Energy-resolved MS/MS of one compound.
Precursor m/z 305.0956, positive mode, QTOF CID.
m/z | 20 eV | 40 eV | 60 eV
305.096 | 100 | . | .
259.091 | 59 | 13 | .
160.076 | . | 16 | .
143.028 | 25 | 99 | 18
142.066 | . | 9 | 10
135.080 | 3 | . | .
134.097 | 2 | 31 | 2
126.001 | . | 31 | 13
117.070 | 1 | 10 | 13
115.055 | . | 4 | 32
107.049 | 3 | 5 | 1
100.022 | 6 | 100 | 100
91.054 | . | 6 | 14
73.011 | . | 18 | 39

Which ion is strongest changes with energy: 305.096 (C15H17N2O3S+) at the low end, 100.022 (C4H6NS+) at the high end.
Adduct: [M+H]+
Fragments: 259.091 C14H15N2OS+, 160.076 C10H10NO+, 143.028 C5H7N2OS+, 142.066 C10H8N+, 134.097 C9H12N+, 126.001 C5H4NOS+, 117.070 C9H9+, 115.055 C9H7+
Formula: C15H16N2O3S
Smiles: CCC(NC(=O)c1scnc1C)(C(=O)O)c1ccccc1
Name: 2-[(4-methyl-1,3-thiazol-5-yl)formamido]-2-phenylbutanoic acid
